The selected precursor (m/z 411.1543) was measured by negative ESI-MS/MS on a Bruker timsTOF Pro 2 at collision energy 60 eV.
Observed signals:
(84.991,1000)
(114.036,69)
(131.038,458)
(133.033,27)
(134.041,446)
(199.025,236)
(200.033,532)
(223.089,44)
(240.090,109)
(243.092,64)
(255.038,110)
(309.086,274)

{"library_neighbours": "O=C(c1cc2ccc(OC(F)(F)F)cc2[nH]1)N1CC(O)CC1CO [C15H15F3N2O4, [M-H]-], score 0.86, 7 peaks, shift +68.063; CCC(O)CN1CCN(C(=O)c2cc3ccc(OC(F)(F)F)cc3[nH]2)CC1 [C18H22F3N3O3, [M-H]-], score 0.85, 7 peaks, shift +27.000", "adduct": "[M-H]-", "neutral_mass": "412.1610", "candidate_formulas": "C17H33ClN2O3S2 (-1.3 ppm), C20H23F3N2O4 (+1.4 ppm), C15H29F4O6P (-5.4 ppm), C10H25Cl2F3N10 (+5.6 ppm), C18H31F2O4PS (-8.0 ppm); 148 CHNOPSFCl formulas within 10 ppm", "formula": "C20H23F3N2O4", "fragments": "309.086 C15H12F3N2O2-, 200.033 C9H5F3NO-, 199.025 C9H4F3NO-, 131.038 C8H5NO-, 84.991 CF3O-", "smiles": "c1(OC(F)(F)F)ccc2cc(C(=O)N3CCC(OC4CCOCC4)CC3)[nH]c2c1"}
